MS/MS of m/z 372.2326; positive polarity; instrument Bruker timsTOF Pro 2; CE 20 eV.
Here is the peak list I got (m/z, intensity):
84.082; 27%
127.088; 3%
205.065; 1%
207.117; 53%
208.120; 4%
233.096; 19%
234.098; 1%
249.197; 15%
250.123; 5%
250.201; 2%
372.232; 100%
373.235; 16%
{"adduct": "[M+H]+", "formula": "C18H33N3O3S", "smiles": "CCS(=O)(=O)N(C)C1CCN(C(=O)NCC2(C3CCC3)CCC2)CC1"}
